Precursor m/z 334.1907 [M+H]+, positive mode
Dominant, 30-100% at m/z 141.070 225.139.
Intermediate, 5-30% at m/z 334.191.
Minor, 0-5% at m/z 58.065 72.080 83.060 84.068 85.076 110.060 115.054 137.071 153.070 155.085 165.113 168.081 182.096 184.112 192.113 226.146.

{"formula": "C21H23N3O", "fragments": "225.139 C15H17N2+, 141.070 C11H9+", "smiles": "c1cccc2c(CN3CCN(N=C(C)c4ccco4)CC3)cccc12", "instrument": "Orbitrap ID-X", "collision_energy": "stepped or merged NCE 20/30/60"}
